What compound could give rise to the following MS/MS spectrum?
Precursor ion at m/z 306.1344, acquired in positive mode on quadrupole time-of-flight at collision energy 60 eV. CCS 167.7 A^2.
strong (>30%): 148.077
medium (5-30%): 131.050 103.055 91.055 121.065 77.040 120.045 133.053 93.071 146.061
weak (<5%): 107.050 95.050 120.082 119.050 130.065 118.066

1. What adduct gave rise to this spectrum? [M+H]+
2. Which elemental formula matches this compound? C16H19NO5
3. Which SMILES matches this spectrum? C1CC(O)(CC(=O)N2CCOc3ccccc3C2C(=O)O)C1
